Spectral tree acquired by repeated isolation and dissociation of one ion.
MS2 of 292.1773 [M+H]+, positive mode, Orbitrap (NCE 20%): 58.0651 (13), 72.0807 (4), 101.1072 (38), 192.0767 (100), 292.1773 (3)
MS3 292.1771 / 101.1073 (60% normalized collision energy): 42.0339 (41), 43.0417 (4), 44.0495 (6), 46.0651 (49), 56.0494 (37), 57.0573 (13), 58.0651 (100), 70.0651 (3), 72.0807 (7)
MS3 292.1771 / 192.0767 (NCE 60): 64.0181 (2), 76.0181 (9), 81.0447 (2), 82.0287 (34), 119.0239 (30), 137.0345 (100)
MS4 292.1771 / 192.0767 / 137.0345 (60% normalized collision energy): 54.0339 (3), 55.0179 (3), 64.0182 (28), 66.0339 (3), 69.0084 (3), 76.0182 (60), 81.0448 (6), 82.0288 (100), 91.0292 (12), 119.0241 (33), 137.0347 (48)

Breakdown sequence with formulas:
C14H22N5O2+, minus C9H9N3O2 gives C5H13N2+
C14H22N5O2+, minus C5H12N2 gives C9H10N3O2+, minus C3H5N gives C6H5N2O2+
Based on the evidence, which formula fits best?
C14H21N5O2
Can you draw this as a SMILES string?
CN(C)C(=O)c1cc(NC(=O)N2CC(N(C)C)C2)ccn1
